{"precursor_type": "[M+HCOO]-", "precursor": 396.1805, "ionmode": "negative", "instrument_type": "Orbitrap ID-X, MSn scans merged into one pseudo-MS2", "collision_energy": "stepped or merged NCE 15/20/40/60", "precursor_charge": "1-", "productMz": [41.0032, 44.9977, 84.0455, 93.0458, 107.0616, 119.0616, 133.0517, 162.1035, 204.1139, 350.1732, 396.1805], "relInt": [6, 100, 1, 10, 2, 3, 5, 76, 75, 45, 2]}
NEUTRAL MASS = 351.1808
PRECURSOR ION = C19H22N7O3-
FORMULA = C18H21N7O
RDBE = 12
NAME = 3-({IMIDAZO[1,2-A]PYRAZIN-3-YL}AMINO)-1-[4-(PYRIDIN-2-YL)PIPERAZIN-1-YL]PROPAN-1-ONE
SMILES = O=C(CCNc1cnc2cnccn12)N1CCN(c2ccccn2)CC1
